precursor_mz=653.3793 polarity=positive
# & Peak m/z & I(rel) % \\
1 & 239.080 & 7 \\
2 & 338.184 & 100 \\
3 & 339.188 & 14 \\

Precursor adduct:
[2M+Na]+
Determine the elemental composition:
C18H25N3O2
Precursor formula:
C36H50N6NaO4+
Give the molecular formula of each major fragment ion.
338.184 C18H25N3NaO2+, 239.080 C12H12N2NaO2+
Resolved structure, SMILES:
C=C(C)CN(CC)C(=O)NCCN1CCc2ccccc2C1=O
Identified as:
3-ethyl-3-(2-methylprop-2-en-1-yl)-1-[2-(1-oxo-1,2,3,4-tetrahydroisoquinolin-2-yl)ethyl]urea
MS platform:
Bruker timsTOF Pro 2
Which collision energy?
40 eV
CCS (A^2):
256.9
